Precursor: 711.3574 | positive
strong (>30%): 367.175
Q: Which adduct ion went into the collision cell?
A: [2M+Na]+
Q: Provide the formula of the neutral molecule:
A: C18H24N4O3
Q: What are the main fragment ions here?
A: 367.175 C18H24N4NaO3+
Q: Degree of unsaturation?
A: 9
Q: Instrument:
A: Bruker timsTOF Pro 2
Q: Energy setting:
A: 20/40/60 eV combined
Q: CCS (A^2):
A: 258.4
